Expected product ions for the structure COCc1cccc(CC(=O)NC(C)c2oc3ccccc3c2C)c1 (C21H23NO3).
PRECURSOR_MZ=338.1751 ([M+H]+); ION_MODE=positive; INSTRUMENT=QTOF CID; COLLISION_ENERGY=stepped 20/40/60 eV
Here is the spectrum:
over 30%:
159.081
5 to 30%:
91.054, 131.049, 131.086, 144.057
up to 5%:
116.064, 148.077, 171.081
